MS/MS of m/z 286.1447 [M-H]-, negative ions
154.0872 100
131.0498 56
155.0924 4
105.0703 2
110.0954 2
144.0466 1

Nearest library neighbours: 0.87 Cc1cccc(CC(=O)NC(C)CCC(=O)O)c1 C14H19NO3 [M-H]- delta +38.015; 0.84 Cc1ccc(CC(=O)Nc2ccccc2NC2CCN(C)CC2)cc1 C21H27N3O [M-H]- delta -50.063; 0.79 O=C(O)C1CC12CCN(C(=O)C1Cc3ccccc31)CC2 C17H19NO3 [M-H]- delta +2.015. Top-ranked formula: C17H21NO3. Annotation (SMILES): c1(C)ccccc1CC(=O)N1CCC2(CC1)CC2C(=O)O. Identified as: 6-[2-(2-methylphenyl)acetyl]-6-azaspiro[2.5]octane-1-carboxylic acid. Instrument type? Bruker timsTOF Pro 2. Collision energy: 40 eV. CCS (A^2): 177.6.
